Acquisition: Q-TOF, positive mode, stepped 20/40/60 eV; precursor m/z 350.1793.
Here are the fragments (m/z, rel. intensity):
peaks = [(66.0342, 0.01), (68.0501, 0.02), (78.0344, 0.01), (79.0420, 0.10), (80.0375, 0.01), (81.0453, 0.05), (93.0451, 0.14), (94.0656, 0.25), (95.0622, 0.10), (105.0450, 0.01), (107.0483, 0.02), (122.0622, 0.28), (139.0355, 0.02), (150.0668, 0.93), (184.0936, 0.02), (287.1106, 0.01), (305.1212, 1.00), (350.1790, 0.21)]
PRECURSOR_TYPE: [M+H]+. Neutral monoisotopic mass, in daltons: 349.1714. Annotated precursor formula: C17H22F2N5O+. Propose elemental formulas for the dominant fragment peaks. 305.1212 C15H15F2N4O+, 150.0668 C7H8N3O+, 93.0451 C5H5N2+, 81.0453 C4H5N2+. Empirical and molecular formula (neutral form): C17H21F2N5O. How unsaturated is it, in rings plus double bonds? 9. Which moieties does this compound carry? amide, tertiary amine, aniline nitrogen, benzene ring, aryl fluoride. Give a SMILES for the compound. CN(C)c1ccc(C(=O)NCC(c2c(F)cccc2F)N(C)C)nn1.
